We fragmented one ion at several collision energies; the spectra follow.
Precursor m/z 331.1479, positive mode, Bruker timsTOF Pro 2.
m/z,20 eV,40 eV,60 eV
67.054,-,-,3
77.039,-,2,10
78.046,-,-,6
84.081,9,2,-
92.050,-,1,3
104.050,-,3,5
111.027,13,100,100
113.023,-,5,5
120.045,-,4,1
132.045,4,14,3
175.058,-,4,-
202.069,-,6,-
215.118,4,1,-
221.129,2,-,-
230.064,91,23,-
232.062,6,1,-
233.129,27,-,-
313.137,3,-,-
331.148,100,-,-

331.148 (C18H23N2O2S+) is most intense at low collision energy but is overtaken by 111.027 (C6H7S+) at high collision energy.
1. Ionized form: [M+H]+
2. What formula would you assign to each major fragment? 233.129 C13H17N2O2+, 230.064 C13H12NOS+, 132.045 C8H6NO+, 111.027 C6H7S+, 77.039 C6H5+
3. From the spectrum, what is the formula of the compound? C18H22N2O2S
4. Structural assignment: Cc1ccc(CNc2cccc(C(=O)N3CCCC(O)C3)c2)s1
